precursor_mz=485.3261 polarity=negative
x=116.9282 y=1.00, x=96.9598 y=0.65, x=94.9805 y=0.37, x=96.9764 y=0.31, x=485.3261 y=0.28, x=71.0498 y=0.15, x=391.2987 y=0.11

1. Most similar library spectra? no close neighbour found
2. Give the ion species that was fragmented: [M-H]-
3. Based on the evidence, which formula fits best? C30H46O5
4. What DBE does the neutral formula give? 8
5. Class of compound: Lipids and lipid-like molecules > Prenol lipids > Triterpenoids
6. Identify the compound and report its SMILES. C12(C)CCC3C(C)(CO)C(O)CC(=O)C3(C)C1CC=C1C3CC(C)(C)CCC3(C(=O)O)CCC12C
7. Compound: 1-oxo-3beta,23-dihydroxyolean-12-en-28-oic acid
8. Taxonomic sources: Juglans regia
9. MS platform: Orbitrap ID-X
10. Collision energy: 60% (normalized)
